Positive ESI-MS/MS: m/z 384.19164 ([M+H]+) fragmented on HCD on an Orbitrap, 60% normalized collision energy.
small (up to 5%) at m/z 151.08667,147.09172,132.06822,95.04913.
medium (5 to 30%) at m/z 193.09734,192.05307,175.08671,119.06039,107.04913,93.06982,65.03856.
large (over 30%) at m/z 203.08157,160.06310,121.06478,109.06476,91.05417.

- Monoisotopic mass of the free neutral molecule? 383.1845
- Precursor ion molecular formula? C21H26N3O4+
- Major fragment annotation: 203.08157 C11H11N2O2+; 160.06310 C9H8N2O+; 91.05417 C7H7+
- Annotate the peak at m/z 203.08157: C11H11N2O2+
- Name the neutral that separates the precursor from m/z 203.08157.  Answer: C10H15NO2
- Do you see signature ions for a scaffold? 91.05417 = benzyl/tropylium
- State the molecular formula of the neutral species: C21H25N3O4
- Double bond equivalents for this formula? 11
- Annotated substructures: amide; lactam; alcohol; methoxy; aniline nitrogen; benzene ring
- Identify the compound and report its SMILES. c1(C(=O)N(CCO)Cc2ccccc2OC)ccc2c(c1)NC(=O)C(C)N2C
